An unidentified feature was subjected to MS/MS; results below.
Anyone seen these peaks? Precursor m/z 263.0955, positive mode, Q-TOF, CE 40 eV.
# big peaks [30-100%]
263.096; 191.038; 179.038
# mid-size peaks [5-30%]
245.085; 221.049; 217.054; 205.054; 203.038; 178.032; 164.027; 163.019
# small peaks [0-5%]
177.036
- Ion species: [M+H]+
- Give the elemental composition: C14H15ClN2O
- SMILES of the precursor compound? OC1CCCN(c2ccnc3c(Cl)cccc23)C1
- What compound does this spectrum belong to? (3R)-1-(8-chloroquinolin-4-yl)piperidin-3-ol
